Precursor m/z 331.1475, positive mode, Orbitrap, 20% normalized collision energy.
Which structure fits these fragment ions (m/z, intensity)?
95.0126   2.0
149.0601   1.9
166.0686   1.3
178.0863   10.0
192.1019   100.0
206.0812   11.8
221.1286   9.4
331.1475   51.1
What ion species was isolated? [M+H]+
Predicted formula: C18H22N2O2S
Any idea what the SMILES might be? CCOc1ccccc1C(=O)NCCN1CCc2sccc2C1
